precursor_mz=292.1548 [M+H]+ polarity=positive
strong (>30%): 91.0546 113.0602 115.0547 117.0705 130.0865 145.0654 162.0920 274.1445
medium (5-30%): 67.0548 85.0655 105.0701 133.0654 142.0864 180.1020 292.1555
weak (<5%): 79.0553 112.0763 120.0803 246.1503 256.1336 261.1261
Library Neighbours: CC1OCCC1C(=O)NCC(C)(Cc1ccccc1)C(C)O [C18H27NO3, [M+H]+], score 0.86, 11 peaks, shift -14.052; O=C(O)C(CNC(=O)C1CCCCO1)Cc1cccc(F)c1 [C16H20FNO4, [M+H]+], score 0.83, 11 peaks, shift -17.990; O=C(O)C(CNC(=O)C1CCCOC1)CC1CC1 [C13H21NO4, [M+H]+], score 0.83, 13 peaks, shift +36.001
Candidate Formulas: C16H21NO4 (+1.6 ppm), C9H18F5N5 (-2.4 ppm), C10H22N5O3P (+5.1 ppm), C14H18FN5O (-6.9 ppm), C14H20F3NO2 (+10.0 ppm); 18 CHNOPSFCl formulas within 10 ppm
Formula: C16H21NO4
Fragments: 274.1445 C16H20NO3+, 145.0654 C10H9O+, 117.0705 C9H9+
Diagnostic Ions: 91.0546 = benzyl/tropylium
Groups: carboxylic acid, amide, benzene ring
Smiles: O=C(O)C(CNC(=O)C1CCCOC1)Cc1ccccc1
Name: 2-benzyl-3-[(oxan-3-yl)formamido]propanoic acid
Instrument: Bruker timsTOF Pro 2
Collision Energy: 20/40/60 eV combined
Ccs: 247.6
